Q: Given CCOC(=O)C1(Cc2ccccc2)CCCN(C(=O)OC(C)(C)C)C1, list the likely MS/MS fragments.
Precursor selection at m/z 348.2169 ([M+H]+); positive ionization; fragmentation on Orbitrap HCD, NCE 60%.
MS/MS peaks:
91.054 100 C7H7+
186.091 38 C12H12NO+
157.065 12 C11H9O+
129.070 9 C10H9+
157.101 6 C12H13+
183.080 4 C13H11O+
185.096 4 C13H13O+
174.128 2 C12H16N+
111.104 2 C7H13N+
96.081 2 C6H10N+
